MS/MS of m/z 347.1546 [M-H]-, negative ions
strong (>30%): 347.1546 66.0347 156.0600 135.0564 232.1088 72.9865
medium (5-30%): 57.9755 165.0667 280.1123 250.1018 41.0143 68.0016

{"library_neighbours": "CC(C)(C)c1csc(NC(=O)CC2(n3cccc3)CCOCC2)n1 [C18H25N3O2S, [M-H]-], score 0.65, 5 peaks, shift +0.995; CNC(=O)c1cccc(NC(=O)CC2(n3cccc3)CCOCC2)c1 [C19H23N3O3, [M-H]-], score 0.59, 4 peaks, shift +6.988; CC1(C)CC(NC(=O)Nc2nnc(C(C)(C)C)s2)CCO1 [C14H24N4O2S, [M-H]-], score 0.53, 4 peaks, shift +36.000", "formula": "C17H24N4O2S", "precursor_ion": "C17H23N4O2S-", "fragments": "280.1123 C13H18N3O2S-, 250.1018 C12H16N3OS-, 156.0600 C6H10N3S-, 135.0564 C7H7N2O-, 66.0347 C4H4N-", "rdbe": "8", "groups": "amide", "name": "EiM08-38804", "smiles": "N(C(=O)CC1(n2cccc2)CCOCC1)c1nnc(CC(C)C)s1", "instrument": "Orbitrap ID-X, MSn scans merged into one pseudo-MS2", "collision_energy": "NCE 20/40/45/60 merged"}
